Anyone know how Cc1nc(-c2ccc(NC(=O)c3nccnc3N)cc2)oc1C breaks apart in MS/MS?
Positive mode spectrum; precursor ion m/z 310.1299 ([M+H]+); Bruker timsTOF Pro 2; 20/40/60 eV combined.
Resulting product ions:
{"mz": [90.0345, 94.0407, 118.0293, 145.0403, 146.0250, 189.1028, 215.0827, 310.1311], "height": [9, 5, 5, 7, 27, 19, 87, 100], "label": ["C6H4N+", "C4H4N3+", "C7H4NO+", "", "", "C11H13N2O+", "C12H11N2O2+", "C16H16N5O2+"]}
